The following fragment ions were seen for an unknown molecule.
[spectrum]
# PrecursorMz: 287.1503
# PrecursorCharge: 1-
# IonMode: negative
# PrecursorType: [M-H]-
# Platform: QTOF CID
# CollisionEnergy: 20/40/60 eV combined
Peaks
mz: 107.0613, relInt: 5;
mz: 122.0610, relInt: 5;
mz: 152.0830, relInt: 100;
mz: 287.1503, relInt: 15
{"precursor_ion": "C15H19N4O2-", "formula": "C15H20N4O2", "groups": "amide, pyridine, pyrazole", "smiles": "c1(C)cc(C)[nH]c(=O)c1CNC(=O)Cn1nc(C)cc1C"}
